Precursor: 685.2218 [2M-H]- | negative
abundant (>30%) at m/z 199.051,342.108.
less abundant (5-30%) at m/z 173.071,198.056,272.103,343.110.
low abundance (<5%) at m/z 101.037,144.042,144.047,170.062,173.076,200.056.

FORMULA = C15H16F3N3O3
PRECURSOR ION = C30H31F6N6O6-
NAME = 3-methyl-1-[(2-oxo-1,2-dihydroquinolin-4-yl)methyl]-3-(3,3,3-trifluoro-2-hydroxypropyl)urea
SMILES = CN(CC(O)C(F)(F)F)C(=O)NCc1cc(=O)[nH]c2ccccc12
INSTRUMENT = Bruker timsTOF Pro 2
COLLISION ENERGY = stepped 20/40/60 eV
CCS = 237.6
